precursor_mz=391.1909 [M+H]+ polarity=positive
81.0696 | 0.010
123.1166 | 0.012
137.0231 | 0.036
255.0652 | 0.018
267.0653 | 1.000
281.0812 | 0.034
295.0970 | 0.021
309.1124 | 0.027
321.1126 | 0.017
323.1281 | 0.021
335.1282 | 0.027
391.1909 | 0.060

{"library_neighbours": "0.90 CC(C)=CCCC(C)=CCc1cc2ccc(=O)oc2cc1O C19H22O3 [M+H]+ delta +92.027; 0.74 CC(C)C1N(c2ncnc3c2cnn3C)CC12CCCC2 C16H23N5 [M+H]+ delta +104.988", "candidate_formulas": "C15H30ClF3N4S (+1.1 ppm), C25H26O4 (+1.3 ppm), C15H32F2N2O3S2 (+3.5 ppm); 47 CHNOPSFCl formulas within 5 ppm", "formula": "C25H26O4", "precursor_ion": "C25H27O4+", "class": "Isoflavonoids / Isoflav-2-enes", "groups": "phenol, benzene ring, prenyl", "smiles": "CC(C)=CCCC(C)=CCc1cc(-c2coc3cc(O)ccc3c2=O)ccc1O", "name": "Corylifol A", "reported_from": "Cullen corylifolium", "instrument": "Orbitrap ID-X", "collision_energy": "20% (normalized)"}
